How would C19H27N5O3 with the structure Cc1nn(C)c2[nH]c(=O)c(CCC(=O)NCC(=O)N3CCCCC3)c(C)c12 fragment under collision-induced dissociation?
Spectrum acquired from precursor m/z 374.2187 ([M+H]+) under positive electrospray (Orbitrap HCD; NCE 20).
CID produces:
86.0964 159 C5H12N+
143.1180 999 C7H15N2O+
190.0980 39 C10H12N3O+
232.1084 645 C12H14N3O2+
289.1300 198 C14H17N4O3+
